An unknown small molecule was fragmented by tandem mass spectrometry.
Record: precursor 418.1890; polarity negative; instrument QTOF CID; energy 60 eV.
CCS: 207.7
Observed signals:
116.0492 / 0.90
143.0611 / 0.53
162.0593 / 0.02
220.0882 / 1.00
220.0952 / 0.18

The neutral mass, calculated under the [M+HCOO]- assumption, is 418.1890 - 44.9982 = 373.1908 Da.
Of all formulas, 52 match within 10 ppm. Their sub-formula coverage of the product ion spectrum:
C22H23N5O +1.4 ppm, 99%
C19H24FN5O2 -1.6 ppm, 100%
C22H31NS2 +2.7 ppm, 80%
C20H28N3O2P -3.0 ppm, 93%
C19H27N5OS -7.6 ppm, 100%
Tie-break: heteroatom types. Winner C22H23N5O (+1.4 ppm, RDBE 14); runner-up C19H24FN5O2 needs more element kinds.
Assigned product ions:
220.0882 C14H10N3-, loss of C9H14N2O3
143.0611 C9H7N2-, loss of C14H17N3O3
Substructures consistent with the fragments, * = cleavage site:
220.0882 *c1cn(-c2ccccc2)nc1-c1cccnc1
143.0611 *c1cn(-c2ccccc2)nc1*
Identified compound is N-{1-azabicyclo[2.2.2]octan-3-yl}-1-phenyl-3-(pyridin-3-yl)-1H-pyrazole-4-carboxamide; C22H23N5O; O=C(NC1CN2CCC1CC2)c1cn(-c2ccccc2)nc1-c1cccnc1
